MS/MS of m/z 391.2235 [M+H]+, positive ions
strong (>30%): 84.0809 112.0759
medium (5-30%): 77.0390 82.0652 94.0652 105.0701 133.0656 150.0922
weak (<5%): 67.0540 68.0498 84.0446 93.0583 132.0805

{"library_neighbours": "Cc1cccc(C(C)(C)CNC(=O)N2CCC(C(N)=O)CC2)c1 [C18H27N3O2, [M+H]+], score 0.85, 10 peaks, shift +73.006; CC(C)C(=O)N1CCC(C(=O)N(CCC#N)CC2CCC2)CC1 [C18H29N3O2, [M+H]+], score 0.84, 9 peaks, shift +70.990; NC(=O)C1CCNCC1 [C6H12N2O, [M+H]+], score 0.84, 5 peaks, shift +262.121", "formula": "C21H30N2O5", "fragments": "150.0922 C9H12NO+, 133.0656 C9H9O+, 112.0759 C6H10NO+, 94.0652 C6H8N+, 84.0809 C5H10N+", "rdbe": "8", "smiles": "CC(C)(C)C(=O)N1CCC(C(=O)NC(C)(COc2ccccc2)C(=O)O)CC1", "instrument": "Bruker timsTOF Pro 2", "collision_energy": "60 eV", "ccs": "191.3"}
